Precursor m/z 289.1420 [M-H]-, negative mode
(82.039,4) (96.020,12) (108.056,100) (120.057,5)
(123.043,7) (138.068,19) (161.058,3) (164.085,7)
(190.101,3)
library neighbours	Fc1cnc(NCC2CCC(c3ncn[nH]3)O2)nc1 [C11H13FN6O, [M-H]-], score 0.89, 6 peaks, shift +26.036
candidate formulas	C13H18N6O2 (+0.5 ppm), C8H21F3N6S (-2.7 ppm), C12H22F4O3 (-4.2 ppm), C12H23ClN4O2 (-5.8 ppm), C7H20F2N6O4 (-7.4 ppm); 23 CHNOPSFCl formulas within 10 ppm
formula	C13H18N6O2
fragments	164.085 C8H10N3O-; 138.068 C6H8N3O-; 120.057 C6H6N3-; 108.056 C5H6N3-; 96.020 C3H2N3O-
rdbe	8
groups	methoxy; pyrimidine
smiles	COc1nc(C)cc(NCC2CCC(c3ncn[nH]3)O2)n1
instrument	Bruker timsTOF Pro 2
collision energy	40 eV
ccs	179.6
